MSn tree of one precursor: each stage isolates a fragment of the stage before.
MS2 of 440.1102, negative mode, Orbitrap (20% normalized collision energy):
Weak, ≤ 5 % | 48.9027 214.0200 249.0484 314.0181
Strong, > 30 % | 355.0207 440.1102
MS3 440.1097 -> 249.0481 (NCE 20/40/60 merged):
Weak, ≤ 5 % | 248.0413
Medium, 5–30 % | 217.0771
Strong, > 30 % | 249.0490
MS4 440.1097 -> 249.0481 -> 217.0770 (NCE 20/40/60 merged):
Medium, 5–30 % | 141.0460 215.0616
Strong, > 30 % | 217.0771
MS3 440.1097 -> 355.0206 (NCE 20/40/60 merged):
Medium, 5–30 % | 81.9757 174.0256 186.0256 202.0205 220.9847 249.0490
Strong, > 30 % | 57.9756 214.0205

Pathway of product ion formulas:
C22H22N3O3S2- -(C7H13NO3S)-> C15H9N2S- -(S)-> C15H9N2-
C22H22N3O3S2- -(C5H11N)-> C17H11N2O3S2-
{"adduct": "[M-H]-", "formula": "C22H23N3O3S2", "smiles": "O=C(CSc1nc(-c2ccccc2)[nH]c1S(=O)(=O)c1ccccc1)N1CCCCC1"}
